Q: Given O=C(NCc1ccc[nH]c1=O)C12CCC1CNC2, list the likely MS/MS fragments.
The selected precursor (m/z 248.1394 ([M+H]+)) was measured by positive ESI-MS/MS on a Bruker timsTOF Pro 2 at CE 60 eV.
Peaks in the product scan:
- 77.039 20 "C6H5+"
- 78.034 14 "C5H4N+"
- 79.055 8 "C6H7+"
- 80.050 100 "C5H6N+"
- 93.058 4 "C6H7N+"
- 94.066 45 "C6H8N+"
- 96.081 33 "C6H10N+"
- 108.045 72 "C6H6NO+"
